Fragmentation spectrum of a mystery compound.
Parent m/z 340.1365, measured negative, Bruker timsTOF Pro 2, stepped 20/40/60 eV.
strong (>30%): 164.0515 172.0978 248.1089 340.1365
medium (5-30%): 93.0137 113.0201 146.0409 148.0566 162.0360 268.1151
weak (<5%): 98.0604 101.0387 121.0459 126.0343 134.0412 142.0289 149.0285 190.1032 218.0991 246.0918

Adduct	[M-H]-
Formula	C17H21F2NO4
Smiles	O=C(O)CCN(CC1CCCO1)C(=O)CCc1cc(F)ccc1F
